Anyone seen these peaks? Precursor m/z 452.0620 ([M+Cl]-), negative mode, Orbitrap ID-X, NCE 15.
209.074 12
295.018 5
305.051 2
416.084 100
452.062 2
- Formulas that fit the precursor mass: C13H26Cl2N5O2PS (+1.0 ppm), C17H18ClF6NO2 (-1.0 ppm), C20H20ClN3O3S (+2.9 ppm); 115 CHNOPSFCl formulas within 5 ppm
- what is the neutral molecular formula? C20H20ClN3O3S
- Fragment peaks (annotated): 416.084 C20H19ClN3O3S-
- Tentative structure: CNC(=S)N(Cc1ccc(OC)cc1)C1CC(=O)N(c2ccc(Cl)cc2)C1=O
